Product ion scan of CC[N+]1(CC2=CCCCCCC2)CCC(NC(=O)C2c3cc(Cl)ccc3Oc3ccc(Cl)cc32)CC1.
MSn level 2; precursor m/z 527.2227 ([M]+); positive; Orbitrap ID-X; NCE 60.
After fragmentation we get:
Ion m/z    Relative   ion
--------------------------------
53.0383    3          C4H5+
55.0540    8          C4H7+
56.0493    4          C3H6N+
58.0649    6          C3H8N+
65.0383    2          C5H5+
67.0539    34         C5H7+
69.0695    4          C5H9+
79.0539    16         C6H7+
81.0695    100        C6H9+
82.0647    3          C5H8N+
84.0804    11         C5H10N+
95.0853    3          C7H11+
110.0961   43         C7H12N+
112.1118   65         C7H14N+
123.1165   3          C9H15+
248.9872   33         C13H7Cl2O+
